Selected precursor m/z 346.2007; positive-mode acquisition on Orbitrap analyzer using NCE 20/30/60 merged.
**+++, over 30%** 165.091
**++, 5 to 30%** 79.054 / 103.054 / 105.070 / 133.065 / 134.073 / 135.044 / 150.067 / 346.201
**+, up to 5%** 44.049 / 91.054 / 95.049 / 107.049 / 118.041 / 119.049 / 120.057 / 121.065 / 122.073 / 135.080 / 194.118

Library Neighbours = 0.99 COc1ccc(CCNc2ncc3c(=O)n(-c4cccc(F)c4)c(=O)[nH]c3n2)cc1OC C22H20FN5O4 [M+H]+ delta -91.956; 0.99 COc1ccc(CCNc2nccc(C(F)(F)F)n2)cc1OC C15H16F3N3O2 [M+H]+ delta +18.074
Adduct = [M+H]+
Neutral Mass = 345.1940
Formula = C20H27NO4
Precursor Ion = C20H28NO4+
Fragments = 165.091 C10H13O2+, 150.067 C9H10O2+, 135.044 C8H7O2+, 134.073 C9H10O+, 133.065 C9H9O+, 105.070 C8H9+, 103.054 C8H7+, 79.054 C6H7+
Diagnostic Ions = 121.065 = methoxybenzyl; 107.049 = hydroxybenzyl
Class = Benzene and substituted derivatives / Methoxybenzenes
Smiles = COc1ccc(CCNCC(O)COc2cccc(C)c2)cc1OC
Name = Bevantolol
